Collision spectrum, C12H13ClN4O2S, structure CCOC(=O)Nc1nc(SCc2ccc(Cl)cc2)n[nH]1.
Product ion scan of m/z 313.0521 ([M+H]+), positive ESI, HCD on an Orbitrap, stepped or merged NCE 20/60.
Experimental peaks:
strong (>30%): 125.0150 [C7H6Cl+]
medium (5-30%): 153.0464 241.0311 [C9H10ClN4S+] 313.0523 [C12H14ClN4O2S+]
weak (<5%): 89.0382 [C7H5+] 116.0147 [C2H4N4S+] 205.0543 [C9H9N4S+] 233.0857 [C11H13N4S+] 269.0625 [C11H14ClN4S+]
